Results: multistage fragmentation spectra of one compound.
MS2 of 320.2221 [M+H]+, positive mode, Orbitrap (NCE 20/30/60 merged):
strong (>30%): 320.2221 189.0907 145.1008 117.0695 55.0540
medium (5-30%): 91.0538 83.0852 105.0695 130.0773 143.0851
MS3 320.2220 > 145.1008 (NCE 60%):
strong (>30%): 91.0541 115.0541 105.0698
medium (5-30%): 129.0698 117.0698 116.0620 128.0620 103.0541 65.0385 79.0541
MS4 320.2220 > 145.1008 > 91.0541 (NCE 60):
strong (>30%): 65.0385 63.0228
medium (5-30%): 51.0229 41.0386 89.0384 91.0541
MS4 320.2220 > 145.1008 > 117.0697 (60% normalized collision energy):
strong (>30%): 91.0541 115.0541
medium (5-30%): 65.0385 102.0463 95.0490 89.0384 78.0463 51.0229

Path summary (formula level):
C19H30NO3+ -(C8H17NO3)-> C11H13+ -(C4H6)-> C7H7+
C19H30NO3+ -(C8H17NO3)-> C11H13+ -(C2H4)-> C9H9+
Q: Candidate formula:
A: C19H29NO3
Q: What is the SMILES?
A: COCC(CC(C)C)NCC1CCCc2ccc(C(=O)O)cc21
